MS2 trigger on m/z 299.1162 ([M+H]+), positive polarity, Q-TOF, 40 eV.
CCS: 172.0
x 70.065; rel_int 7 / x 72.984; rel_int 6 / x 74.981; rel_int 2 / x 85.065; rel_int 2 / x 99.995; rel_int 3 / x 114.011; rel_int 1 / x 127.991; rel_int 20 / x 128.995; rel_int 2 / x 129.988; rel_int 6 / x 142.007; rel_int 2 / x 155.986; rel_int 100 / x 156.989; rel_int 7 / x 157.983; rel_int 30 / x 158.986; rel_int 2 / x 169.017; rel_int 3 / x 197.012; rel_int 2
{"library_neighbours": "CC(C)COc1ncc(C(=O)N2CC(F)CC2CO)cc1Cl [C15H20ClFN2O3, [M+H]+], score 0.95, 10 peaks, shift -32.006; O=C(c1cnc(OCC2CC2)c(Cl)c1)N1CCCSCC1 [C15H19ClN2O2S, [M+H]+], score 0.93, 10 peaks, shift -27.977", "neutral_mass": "298.1084", "formula": "C14H19ClN2O3", "precursor_ion": "C14H20ClN2O3+", "fragments": "155.986 C6H3ClNO2+, 127.991 C5H3ClNO+, 70.065 C4H8N+", "smiles": "COCC1CCN1C(=O)c1cnc(OC(C)C)c(Cl)c1"}
